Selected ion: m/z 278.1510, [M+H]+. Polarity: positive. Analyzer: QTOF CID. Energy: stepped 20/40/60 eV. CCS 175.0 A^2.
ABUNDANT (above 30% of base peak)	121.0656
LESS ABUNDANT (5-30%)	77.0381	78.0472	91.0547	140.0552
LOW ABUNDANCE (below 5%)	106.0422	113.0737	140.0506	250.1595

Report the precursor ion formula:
C14H20N3O3+
Formula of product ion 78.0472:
C6H6+
List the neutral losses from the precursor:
CO (carbon monoxide) to 250.1595
Give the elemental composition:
C14H19N3O3
Total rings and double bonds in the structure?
7
Canonical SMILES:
COc1ccc(CNC(=O)CN2CCNC(=O)C2)cc1
